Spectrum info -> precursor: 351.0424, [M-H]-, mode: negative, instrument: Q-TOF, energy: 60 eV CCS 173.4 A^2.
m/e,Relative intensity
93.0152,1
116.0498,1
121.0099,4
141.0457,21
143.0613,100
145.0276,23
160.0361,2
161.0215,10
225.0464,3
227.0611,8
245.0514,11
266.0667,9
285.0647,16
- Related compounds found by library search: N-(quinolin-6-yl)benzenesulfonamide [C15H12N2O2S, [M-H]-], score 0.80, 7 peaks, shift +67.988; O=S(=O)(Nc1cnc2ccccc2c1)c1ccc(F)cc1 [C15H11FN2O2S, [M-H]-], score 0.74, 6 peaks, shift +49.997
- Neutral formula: C16H11F3N2O2S
- Compound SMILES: O=S(=O)(Nc1ccc2ncccc2c1)c1cccc(C(F)(F)F)c1
- Compound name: N-(quinolin-6-yl)-3-(trifluoromethyl)benzene-1-sulfonamide
